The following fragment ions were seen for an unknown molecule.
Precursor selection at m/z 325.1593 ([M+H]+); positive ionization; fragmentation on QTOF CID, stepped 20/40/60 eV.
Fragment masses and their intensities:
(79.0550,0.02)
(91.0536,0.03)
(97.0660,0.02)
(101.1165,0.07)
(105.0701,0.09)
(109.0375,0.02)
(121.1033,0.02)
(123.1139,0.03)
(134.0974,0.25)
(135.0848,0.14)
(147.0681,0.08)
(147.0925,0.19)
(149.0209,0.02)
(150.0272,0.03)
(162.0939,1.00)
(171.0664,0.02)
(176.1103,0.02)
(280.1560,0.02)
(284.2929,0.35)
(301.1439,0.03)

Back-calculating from [M+H]+, 325.1593 - 1.0073 yields a neutral mass of 324.1520 Da.
Got 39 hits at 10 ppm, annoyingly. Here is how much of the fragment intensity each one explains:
C14H21FN6S -3.8 ppm, 72%
C16H24N2O3S +3.9 ppm, 77%
C9H21FN8O2S +8.6 ppm, 72%
The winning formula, C16H24N2O3S, shows a +3.9 ppm deviation and RDBE 6.
Main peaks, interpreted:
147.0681 C9H9NO+, loss of C7H16NO2S
134.0974 C9H12N+, loss of C7H13NO3S
105.0701 C8H9+, loss of C8H16N2O3S
Solution: 6,8-dimethyl-4-[(3-methylpiperidin-1-yl)sulfonyl]-3,4-dihydro-2H-1,4-benzoxazine (C16H24N2O3S), SMILES Cc1cc(C)c2c(c1)N(S(=O)(=O)N1CCCC(C)C1)CCO2.
